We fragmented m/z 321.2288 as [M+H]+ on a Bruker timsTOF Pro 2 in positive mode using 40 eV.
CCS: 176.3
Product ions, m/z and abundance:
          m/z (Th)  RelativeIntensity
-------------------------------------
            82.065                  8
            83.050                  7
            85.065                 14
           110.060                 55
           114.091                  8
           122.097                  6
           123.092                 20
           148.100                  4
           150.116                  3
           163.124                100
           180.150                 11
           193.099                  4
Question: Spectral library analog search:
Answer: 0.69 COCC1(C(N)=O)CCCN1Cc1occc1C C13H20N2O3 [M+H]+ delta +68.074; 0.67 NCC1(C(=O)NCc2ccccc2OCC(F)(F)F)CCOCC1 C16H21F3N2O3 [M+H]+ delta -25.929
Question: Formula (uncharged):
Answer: C17H28N4O2
Question: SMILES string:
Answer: COC1(C(=O)N2CCCC2c2c(C)nn(C)c2C)CCNCC1
